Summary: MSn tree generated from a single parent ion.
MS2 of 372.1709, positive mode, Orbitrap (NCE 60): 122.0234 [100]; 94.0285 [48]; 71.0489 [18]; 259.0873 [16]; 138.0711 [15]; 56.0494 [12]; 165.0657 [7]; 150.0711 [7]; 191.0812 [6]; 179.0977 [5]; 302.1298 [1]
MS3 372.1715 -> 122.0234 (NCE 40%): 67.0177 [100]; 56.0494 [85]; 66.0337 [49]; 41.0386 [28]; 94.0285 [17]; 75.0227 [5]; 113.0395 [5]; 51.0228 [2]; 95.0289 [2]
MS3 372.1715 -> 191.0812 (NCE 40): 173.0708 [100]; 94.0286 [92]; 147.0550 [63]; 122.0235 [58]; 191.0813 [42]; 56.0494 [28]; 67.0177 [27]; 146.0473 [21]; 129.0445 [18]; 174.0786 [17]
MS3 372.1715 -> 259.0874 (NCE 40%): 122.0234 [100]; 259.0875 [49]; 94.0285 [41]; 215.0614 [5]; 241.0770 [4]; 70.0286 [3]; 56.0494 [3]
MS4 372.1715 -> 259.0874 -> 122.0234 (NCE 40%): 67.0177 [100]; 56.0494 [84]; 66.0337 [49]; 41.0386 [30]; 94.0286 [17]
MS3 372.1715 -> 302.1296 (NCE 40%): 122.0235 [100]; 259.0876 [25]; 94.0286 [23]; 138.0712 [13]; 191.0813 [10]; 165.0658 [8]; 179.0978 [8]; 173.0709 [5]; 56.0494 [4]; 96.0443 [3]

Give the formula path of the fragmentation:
C20H23FN3O3+ -(C14H19FN2O)-> C6H4NO2+
C20H23FN3O3+ -(C10H12FNO)-> C10H11N2O2+
C20H23FN3O3+ -(C4H6O)-> C16H17FN3O2+
Precursor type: [M+H]+. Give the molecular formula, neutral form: C20H22FN3O3. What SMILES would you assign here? O=C(c1ccnc(OC2CCOC2)c1)N1CCN(c2ccc(F)cc2)CC1.
